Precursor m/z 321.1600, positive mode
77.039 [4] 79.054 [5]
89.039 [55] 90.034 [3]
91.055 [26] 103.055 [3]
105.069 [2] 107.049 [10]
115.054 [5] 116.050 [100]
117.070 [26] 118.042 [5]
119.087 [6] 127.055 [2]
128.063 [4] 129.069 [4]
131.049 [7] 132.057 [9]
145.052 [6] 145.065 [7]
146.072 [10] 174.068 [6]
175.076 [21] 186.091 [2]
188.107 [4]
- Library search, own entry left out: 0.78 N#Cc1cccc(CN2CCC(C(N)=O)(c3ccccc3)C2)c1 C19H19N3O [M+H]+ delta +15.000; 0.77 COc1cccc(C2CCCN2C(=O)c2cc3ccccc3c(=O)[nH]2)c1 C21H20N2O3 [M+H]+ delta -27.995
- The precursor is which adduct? [M+H]+
- Molecular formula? C20H20N2O2
- What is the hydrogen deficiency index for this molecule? 12
- Report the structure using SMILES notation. CN(Cc1ccc(C#N)cc1)C(=O)c1cc2c(cc1O)CCCC2
- MS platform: Bruker timsTOF Pro 2
- Collision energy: 60 eV
- CCS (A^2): 184.6
